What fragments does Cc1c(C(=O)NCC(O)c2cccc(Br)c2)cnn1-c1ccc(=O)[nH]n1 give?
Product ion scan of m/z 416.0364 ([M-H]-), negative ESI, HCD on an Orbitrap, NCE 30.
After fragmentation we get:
[78.9184,4] [Br-] [110.0356,5] [133.0515,9] [C6H5N4-] [175.0621,100] [C8H7N4O-] [260.0785,9] [C11H10N5O3-] [416.0366,13] [C17H15BrN5O3-]
